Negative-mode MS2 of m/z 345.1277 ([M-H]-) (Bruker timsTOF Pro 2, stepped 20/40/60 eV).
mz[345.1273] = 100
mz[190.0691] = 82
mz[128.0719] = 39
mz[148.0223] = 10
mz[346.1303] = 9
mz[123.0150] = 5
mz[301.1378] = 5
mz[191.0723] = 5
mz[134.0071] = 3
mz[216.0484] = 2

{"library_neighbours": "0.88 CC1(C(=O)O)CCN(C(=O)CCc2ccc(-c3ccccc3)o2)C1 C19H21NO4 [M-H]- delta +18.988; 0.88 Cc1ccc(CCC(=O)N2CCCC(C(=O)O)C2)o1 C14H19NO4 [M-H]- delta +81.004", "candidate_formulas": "C18H22N2O3S (-0.4 ppm), C13H25F3N2OS2 (-3.1 ppm), C16H21F3N2OS (+6.7 ppm), C13H28ClFN2OS2 (+9.9 ppm); 78 CHNOPSFCl formulas within 10 ppm", "formula": "C18H22N2O3S", "smiles": "CC1(C(=O)O)CCN(C(=O)CCCCc2nc3ccccc3s2)C1"}
